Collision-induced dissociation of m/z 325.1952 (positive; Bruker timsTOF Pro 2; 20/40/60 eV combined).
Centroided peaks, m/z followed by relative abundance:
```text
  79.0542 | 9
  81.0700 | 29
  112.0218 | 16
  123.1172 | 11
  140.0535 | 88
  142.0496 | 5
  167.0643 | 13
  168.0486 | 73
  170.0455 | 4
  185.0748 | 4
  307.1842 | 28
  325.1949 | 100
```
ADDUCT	[M+H]+
FORMULA	C17H28N2O2S
FRAGMENTS	168.0486 C8H10NOS+, 140.0535 C7H10NS+, 81.0700 C6H9+
SMILES	Cc1csc(CCCC(=O)NC(C(C)C)C2(CO)CCC2)n1
